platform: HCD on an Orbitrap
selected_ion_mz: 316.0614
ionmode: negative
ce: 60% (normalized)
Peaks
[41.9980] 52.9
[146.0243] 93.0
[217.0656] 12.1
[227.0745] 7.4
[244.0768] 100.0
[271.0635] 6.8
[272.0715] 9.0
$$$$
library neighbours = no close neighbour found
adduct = [M-H]-
formula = C19H11NO4
diagnostic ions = 41.9980 = cyanate
smiles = O=C(O)c1cc2ccccc2cc1N1C(=O)c2ccccc2C1=O
